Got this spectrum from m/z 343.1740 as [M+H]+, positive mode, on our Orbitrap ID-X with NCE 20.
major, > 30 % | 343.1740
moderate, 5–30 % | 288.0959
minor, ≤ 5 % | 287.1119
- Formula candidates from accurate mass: C16H21F3N4O (-0.1 ppm), C18H27FO3S (+0.7 ppm), C12H28FN4O2PS (+3.7 ppm); 26 CHNOPSFCl formulas within 5 ppm
- Based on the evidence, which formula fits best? C16H21F3N4O
- Structure, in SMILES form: c1(C(F)(F)F)cc(C(C)(C)C)nc2cc(C(=O)NCC(C)C)nn12
